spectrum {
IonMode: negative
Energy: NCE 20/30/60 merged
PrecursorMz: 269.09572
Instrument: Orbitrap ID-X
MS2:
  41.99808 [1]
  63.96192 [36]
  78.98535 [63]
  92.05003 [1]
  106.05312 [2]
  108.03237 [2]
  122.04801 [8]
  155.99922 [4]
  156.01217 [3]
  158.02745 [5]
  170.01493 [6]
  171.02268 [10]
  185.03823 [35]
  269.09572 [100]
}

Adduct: [M-H]-
Formula: C12H18N2O3S
Groups: alcohol; aniline nitrogen; pyridine
Smiles: CS(=O)(=O)c1ccc(NCC2(O)CCCC2)nc1
